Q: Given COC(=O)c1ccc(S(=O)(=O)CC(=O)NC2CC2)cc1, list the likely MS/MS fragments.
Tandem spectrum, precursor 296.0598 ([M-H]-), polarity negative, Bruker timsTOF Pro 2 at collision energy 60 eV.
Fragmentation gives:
> 30 %: 90.0466 [C7H6-]
5–30 %: 134.0373 [C8H6O2-]; 92.0264 [C6H4O-]
Ion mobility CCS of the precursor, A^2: 174.2
